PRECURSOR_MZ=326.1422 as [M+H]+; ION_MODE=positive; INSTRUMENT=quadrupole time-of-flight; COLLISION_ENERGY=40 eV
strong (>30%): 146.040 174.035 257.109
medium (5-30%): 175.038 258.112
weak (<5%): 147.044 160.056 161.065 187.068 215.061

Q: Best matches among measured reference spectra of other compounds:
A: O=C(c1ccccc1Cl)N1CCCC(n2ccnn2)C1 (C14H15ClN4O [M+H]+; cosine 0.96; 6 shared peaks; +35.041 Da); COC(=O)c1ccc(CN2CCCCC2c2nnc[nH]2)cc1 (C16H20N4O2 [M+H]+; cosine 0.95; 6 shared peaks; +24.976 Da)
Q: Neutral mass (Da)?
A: 325.1339
Q: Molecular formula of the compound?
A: C17H16FN5O
Q: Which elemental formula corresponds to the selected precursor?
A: C17H17FN5O+
Q: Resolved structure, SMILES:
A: c1cc(F)cc2cc(C(=O)N3CCCC3Cn3ccnn3)cnc12
Q: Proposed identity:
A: 6-fluoro-3-[(2S)-2-[(1H-1,2,3-triazol-1-yl)methyl]pyrrolidine-1-carbonyl]quinoline
